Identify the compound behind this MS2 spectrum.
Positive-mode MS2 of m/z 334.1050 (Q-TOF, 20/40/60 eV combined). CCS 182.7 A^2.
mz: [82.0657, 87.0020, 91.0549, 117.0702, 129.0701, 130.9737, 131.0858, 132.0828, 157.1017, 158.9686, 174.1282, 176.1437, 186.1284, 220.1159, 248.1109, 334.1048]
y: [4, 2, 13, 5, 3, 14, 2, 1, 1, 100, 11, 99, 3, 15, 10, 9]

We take [M+H]+, so the intact neutral weighs 334.1050 - 1.0073 = 333.0977 Da.
70 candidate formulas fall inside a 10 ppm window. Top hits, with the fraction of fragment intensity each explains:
C13H20FN3O2S2 -1.1 ppm, 91%
C16H19N3OS2 +2.3 ppm, 94%
C14H24NO2PS2 -2.7 ppm, 59%
C16H19N3OS2 accounts for the largest share of fragment intensity and is selected (+2.3 ppm, RDBE 9).
Going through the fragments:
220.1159 C13H18NS+, loss of C3H2N2OS
176.1437 C12H18N+, loss of C4H2N2OS2
158.9686 C4H3N2OS2+, loss of C12H17N
130.9737 C3H3N2S2+, loss of C13H17NO
91.0549 C7H7+, loss of C9H13N3OS2; benzyl/tropylium
Product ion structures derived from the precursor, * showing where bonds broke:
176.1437 *N1CCC(Cc2ccccc2)CC1
158.9686 *C(=O)CSc1nncs1
130.9737 *CSc1nncs1
91.0549 *Cc1ccccc1
Note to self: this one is O=C(CSc1nncs1)N1CCC(Cc2ccccc2)CC1, C16H19N3OS2.
